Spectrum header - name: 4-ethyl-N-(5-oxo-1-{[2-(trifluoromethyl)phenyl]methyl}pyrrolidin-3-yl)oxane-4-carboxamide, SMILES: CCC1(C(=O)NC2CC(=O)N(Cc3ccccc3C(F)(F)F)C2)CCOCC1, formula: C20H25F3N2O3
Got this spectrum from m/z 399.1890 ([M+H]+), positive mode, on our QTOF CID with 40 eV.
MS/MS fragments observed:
strong	194.0788, 222.0733, 242.0800
medium	87.0252, 95.0868, 113.0970, 136.0566, 157.0769, 159.0425, 177.0834, 219.0935
